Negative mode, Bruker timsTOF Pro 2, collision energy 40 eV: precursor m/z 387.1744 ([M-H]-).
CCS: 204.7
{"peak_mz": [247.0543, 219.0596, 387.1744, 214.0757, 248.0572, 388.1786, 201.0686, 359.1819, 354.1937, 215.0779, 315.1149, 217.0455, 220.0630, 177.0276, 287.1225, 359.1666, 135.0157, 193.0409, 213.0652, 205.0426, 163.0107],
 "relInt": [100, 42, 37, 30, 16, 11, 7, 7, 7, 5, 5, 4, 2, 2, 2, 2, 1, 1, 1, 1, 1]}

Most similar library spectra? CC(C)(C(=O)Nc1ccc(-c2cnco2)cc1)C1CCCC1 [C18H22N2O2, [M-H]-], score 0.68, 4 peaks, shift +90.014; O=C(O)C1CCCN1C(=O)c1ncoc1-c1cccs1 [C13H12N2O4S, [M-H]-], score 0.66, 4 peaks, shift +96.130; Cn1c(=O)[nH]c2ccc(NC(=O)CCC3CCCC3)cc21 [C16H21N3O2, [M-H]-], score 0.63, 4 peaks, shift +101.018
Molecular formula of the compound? C21H28N2O3S
Which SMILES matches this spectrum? N(C)(C(=O)c1ccc2c(c1)NC(=O)CS2)C1CC(OCC)C12CCCCC2
What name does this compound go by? N-{3-ethoxyspiro[3.5]nonan-1-yl}-N-methyl-3-oxo-3,4-dihydro-2H-1,4-benzothiazine-6-carboxamide
